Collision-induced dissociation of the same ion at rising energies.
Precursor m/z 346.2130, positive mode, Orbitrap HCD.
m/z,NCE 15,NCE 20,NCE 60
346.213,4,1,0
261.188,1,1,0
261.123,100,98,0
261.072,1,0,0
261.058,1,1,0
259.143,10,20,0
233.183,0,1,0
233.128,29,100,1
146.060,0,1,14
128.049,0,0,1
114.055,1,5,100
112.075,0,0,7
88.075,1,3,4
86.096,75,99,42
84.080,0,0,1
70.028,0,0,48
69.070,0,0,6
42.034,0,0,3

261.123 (C14H17N2O3+) dominates at low energy and 114.055 (C5H8NO2+) at high energy.
1. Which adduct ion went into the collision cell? [M+H]+
2. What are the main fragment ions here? 261.123 C14H17N2O3+; 259.143 C15H19N2O2+; 233.128 C13H17N2O2+; 146.060 C9H8NO+; 114.055 C5H8NO2+; 86.096 C5H12N+; 70.028 C3H4NO+
3. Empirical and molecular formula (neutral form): C19H27N3O3
4. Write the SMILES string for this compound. O=C(NC(Cc1ccccc1)C(=O)N1CCCCC1)N1CCOCC1
